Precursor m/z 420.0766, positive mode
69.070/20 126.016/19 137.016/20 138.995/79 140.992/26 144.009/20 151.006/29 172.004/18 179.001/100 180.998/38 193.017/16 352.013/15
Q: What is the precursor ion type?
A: [M+H]+
Q: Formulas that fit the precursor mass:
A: C18H20Cl2FNO5 (-2.2 ppm), C17H17ClF3N3O2S (+2.7 ppm), C13H22ClNO10S (+9.6 ppm); 247 CHNOPSFCl formulas within 10 ppm
Q: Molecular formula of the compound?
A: C17H17ClF3N3O2S
Q: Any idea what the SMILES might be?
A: CC(C1CC1)N(CC(F)(F)F)C(=O)CSc1nnc(-c2ccccc2Cl)o1
Q: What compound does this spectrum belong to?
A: 2-{[5-(2-chlorophenyl)-1,3,4-oxadiazol-2-yl]sulfanyl}-N-(1-cyclopropylethyl)-N-(2,2,2-trifluoroethyl)acetamide
Q: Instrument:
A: Bruker timsTOF Pro 2
Q: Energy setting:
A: 40 eV
Q: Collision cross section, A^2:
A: 192.6
